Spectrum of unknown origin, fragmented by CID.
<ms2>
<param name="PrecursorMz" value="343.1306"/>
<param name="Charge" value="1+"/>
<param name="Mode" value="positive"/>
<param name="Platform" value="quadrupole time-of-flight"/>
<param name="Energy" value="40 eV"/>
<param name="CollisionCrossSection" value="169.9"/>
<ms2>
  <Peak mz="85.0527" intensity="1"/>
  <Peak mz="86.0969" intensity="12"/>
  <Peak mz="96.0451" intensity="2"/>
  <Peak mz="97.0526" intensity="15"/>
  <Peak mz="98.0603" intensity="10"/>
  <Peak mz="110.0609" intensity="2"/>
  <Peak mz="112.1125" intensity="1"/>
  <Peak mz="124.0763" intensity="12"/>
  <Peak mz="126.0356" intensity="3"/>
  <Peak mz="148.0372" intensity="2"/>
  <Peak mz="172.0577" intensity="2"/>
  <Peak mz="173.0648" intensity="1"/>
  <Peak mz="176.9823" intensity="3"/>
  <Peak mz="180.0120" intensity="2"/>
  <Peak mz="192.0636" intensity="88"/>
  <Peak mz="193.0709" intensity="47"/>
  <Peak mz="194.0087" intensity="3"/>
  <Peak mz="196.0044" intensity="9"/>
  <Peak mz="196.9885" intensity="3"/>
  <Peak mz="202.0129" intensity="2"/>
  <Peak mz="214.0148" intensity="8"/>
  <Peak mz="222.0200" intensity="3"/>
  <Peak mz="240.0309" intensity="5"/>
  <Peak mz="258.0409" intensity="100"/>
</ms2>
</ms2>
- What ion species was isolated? [M+H]+
- Exact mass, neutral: 342.1225
- Formula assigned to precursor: C13H22F3N2O3S+
- For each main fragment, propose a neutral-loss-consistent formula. 258.0409 C8H11F3NO3S+, 240.0309 C8H9F3NO2S+, 214.0148 C6H7F3NO2S+, 196.0044 C6H5F3NOS+, 192.0636 C8H9F3NO+, 98.0603 C5H8NO+, 97.0526 C5H7NO+, 86.0969 C5H12N+
- Can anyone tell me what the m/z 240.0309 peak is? C8H9F3NO2S+
- Seeing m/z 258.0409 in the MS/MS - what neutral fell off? C5H11N
- Elemental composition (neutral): C13H21F3N2O3S
- What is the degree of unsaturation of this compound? 3
- Please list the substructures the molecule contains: amide; tertiary amine; trifluoromethyl
- Predicted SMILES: CCN(CCNC(=O)C1CS(=O)(=O)CC1C(F)(F)F)C1CC1
